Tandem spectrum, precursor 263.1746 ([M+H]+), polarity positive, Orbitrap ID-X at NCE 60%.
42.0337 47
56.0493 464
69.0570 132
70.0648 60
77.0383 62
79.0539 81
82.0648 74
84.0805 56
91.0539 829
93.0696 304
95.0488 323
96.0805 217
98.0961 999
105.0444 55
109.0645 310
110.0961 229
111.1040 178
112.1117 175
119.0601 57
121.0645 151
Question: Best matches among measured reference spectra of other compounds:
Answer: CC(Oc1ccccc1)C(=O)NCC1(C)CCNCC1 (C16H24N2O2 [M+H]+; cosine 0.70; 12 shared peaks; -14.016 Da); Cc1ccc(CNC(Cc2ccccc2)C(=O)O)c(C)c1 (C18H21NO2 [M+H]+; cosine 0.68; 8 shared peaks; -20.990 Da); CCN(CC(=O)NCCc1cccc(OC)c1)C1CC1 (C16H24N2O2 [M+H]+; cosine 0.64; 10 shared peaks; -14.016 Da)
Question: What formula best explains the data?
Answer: C15H22N2O2
Question: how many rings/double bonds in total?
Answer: 6
Question: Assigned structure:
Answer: CC1CCN(C(=O)COc2cccc(CN)c2)CC1
